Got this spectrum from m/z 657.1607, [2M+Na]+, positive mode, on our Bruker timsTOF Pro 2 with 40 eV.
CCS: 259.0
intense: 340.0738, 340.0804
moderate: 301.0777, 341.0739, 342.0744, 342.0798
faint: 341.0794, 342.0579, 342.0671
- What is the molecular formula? C14H20ClNO3S
